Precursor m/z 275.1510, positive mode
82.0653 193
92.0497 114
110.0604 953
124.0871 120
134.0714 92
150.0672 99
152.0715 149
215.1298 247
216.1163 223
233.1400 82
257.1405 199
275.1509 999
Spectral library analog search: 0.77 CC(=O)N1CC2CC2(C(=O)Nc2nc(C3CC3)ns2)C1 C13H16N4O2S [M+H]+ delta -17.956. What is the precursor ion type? [M+H]+. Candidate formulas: C11H19FN4O3 (-1.4 ppm), C6H20ClFN8O (+1.7 ppm), C14H18N4O2 (+2.7 ppm), C12H23N2O3P (-3.3 ppm), C14H26OS2 (+4.4 ppm); 13 CHNOPSFCl formulas within 10 ppm. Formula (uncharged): C14H18N4O2. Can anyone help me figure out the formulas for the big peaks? 257.1405 C14H17N4O+, 215.1298 C12H15N4+, 152.0715 C8H10NO2+, 110.0604 C6H8NO+, 82.0653 C5H8N+. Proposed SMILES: CC(=O)N1CC2CC2(C(=O)Nc2cc3n(n2)CCC3)C1. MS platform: Bruker timsTOF Pro 2. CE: 20/40/60 eV combined. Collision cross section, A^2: 163.1.
